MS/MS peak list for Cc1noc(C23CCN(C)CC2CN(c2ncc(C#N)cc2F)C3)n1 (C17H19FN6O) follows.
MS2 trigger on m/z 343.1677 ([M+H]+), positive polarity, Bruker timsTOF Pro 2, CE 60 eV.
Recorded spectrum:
77.039 308 C6H5+
93.057 383
94.066 462 C6H8N+
108.081 466 C7H10N+
120.081 392 C8H10N+
121.020 938 C6H2FN2+
121.089 302
123.036 313 C6H4FN2+
150.047 999 C7H5FN3+
164.063 288 C8H7FN3+
187.067 264 C11H8FN2+
188.063 285 C10H7FN3+
194.072 680 C12H8N3+
199.055 439
200.062 328 C11H7FN3+
214.078 321 C12H9FN3+
